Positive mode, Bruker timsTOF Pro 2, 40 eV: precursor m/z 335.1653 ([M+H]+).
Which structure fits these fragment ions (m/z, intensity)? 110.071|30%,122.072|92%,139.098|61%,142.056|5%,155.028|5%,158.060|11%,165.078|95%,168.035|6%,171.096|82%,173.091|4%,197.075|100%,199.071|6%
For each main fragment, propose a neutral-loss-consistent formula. 197.075 C9H13N2OS+, 171.096 C8H15N2S+, 165.078 C7H9N4O+, 155.028 C6H7N2OS+, 142.056 C6H10N2S+, 139.098 C6H11N4+, 122.072 C6H8N3+, 110.071 C5H8N3+. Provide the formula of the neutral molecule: C15H22N6OS. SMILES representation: CCCc1nc(NC(=O)NCc2nnc3n2CCC3)sc1CC.
